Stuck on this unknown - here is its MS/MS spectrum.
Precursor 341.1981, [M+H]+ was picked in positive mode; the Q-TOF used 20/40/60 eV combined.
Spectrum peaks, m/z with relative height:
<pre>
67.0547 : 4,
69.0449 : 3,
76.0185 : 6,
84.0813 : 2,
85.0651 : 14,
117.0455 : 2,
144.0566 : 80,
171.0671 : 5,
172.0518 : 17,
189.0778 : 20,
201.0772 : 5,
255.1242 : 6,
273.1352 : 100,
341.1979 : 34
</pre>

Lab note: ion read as [M+H]+, so M = 341.1981 - 1.0073 = 340.1908 Da.
Of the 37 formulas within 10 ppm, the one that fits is C19H24N4O2 (+2.6 ppm, RDBE 10).
Fragment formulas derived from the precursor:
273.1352 C14H17N4O2+, loss of C5H8
255.1242 C14H15N4O+, loss of C5H10O
201.0772 C10H9N4O+, loss of C9H16O
189.0778 C9H9N4O+, loss of C10H16O
172.0518 C9H6N3O+, loss of C10H19NO
171.0671 C9H7N4+, loss of C10H18O2
144.0566 C8H6N3+, loss of C11H19NO2
85.0651 C5H9O+, loss of C14H16N4O
76.0185 C5H2N+, loss of C14H23N3O2
Which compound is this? N-cyclopentyl-N-[(oxolan-2-yl)methyl]-4-(1H-pyrazol-1-yl)pyridine-2-carboxamide, C19H24N4O2, SMILES O=C(c1cc(-n2cccn2)ccn1)N(CC1CCCO1)C1CCCC1.
Isomers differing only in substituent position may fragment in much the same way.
